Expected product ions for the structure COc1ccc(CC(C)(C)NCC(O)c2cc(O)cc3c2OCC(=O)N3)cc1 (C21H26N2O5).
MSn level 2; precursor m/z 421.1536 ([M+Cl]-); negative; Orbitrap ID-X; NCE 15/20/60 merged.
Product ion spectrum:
151.027 28
206.045 12
285.055 73
353.043 48
385.177 100 C21H25N2O5-
421.157 16
